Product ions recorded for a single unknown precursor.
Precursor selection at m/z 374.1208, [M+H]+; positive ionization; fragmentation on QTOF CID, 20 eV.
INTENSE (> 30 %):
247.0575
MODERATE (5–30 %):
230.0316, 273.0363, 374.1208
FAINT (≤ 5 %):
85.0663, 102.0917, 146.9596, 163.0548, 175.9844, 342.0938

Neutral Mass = 373.1130
Precursor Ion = C15H24N3O4S2+
Fragments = 342.0938 C14H20N3O3S2+, 273.0363 C10H13N2O3S2+, 247.0575 C9H15N2O2S2+, 230.0316 C9H12NO2S2+
Neutral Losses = CH4O (methanol) to 342.0938
Formula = C15H23N3O4S2
Rdbe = 6
Groups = methoxy, sulfonamide, urea, pyrrolidine, thiophene
Smiles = COC1CC(NC(=O)NCC2CCN(S(=O)(=O)c3cccs3)C2)C1
